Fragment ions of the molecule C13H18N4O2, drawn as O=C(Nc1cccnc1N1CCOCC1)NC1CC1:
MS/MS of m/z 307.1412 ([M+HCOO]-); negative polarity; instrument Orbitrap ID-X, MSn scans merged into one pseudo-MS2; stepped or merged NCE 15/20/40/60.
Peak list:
large | 44.9977; 118.0412 [C6H4N3-]; 132.0567 [C7H6N3-]; 178.0984 [C9H12N3O-]; 261.1350 [C13H17N4O2-]
medium | 109.0407; 122.0724 [C6H8N3-]; 146.0723 [C8H8N3-]
